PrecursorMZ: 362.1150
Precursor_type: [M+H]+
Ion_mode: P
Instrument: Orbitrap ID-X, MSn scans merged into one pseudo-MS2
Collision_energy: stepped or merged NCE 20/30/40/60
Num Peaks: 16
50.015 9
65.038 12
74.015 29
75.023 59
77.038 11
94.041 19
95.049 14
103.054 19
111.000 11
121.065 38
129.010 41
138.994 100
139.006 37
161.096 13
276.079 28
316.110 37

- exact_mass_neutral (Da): 361.1081
- Elemental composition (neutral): C19H20ClNO4
- What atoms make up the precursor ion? C19H21ClNO4+
- Compound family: Benzene and substituted derivatives / Phenoxyacetic acid derivatives
- Inferred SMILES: CC(C)(Oc1ccc(CCNC(=O)c2ccc(Cl)cc2)cc1)C(=O)O
- Annotated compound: bezafibrate
